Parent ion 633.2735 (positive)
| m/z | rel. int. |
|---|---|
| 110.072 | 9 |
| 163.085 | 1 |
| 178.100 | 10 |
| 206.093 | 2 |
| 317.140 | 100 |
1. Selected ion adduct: [2M+H]+
2. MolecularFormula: C16H17FN4O2
3. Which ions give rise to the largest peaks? 317.140 C16H18FN4O2+; 110.072 C5H8N3+
4. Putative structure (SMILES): O=C1CCC(C(=O)Nc2cccc(F)c2)CN1c1cnn(C)c1
5. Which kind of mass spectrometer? Bruker timsTOF Pro 2
6. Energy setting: stepped 20/40/60 eV
7. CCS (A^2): 231.0
